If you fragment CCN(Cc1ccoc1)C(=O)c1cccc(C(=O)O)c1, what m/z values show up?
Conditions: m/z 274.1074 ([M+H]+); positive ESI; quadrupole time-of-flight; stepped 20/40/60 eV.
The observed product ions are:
- Minor: 65.0390; 148.0391; 206.0823
- Intermediate: 108.0811; 121.0289; 274.1081
- Dominant: 81.0339; 149.0239
